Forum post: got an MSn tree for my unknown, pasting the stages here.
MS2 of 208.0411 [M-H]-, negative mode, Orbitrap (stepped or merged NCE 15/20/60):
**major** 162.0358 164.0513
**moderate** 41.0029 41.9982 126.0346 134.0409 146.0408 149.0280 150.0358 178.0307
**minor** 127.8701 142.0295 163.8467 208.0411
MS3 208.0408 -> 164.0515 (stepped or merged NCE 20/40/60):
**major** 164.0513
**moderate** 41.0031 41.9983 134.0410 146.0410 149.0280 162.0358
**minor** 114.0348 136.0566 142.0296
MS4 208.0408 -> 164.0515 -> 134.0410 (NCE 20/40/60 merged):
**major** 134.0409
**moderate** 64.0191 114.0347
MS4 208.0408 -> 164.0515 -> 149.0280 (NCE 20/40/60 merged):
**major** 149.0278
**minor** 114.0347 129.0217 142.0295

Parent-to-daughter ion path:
C10H7FNO3- -(CO2)-> C9H7FNO- -(CH2O)-> C8H5FN-
C10H7FNO3- -(CO2)-> C9H7FNO- -(CH3)-> C8H4FNO-
1. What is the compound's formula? C10H8FNO3
2. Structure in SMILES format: O=C1CC(C(=O)O)c2ccc(F)cc2N1
